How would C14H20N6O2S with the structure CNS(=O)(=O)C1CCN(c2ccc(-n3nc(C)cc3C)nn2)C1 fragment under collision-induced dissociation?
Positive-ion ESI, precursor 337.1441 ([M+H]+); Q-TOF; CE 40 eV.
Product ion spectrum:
97.077:54[C5H9N2+] 129.022:25 132.062:36 133.076:36[C8H9N2+] 134.072:71[C7H8N3+] 146.078:63 147.088:30 160.087:37 161.083:58[C8H9N4+] 174.102:34 201.114:107[C11H13N4+] 202.109:999[C10H12N5+] 214.111:121 225.114:33[C13H13N4+] 242.140:614[C13H16N5+] 337.144:76[C14H21N6O2S+]
